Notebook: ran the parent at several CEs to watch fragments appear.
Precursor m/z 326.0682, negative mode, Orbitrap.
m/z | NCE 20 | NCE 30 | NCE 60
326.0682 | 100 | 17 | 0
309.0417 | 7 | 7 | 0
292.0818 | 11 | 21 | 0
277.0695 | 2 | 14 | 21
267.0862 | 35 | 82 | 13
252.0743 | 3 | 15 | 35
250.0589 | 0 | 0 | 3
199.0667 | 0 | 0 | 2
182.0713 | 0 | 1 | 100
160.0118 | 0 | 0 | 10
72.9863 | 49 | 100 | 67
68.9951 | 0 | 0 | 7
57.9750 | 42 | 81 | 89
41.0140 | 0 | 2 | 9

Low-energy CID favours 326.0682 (C13H11F3N5S-), whereas high-energy CID favours 182.0713 (C11H8N3-).
ADDUCT	[M-H]-
FORMULA	C13H12F3N5S
SMILES	FC(F)(F)c1cc(-c2cccc(C)c2)nc(NNC(N)=S)n1
NAME	2-Thiosemicarbazido-6-(m-tolyl)-4-(trifluoromethyl)pyrimidine
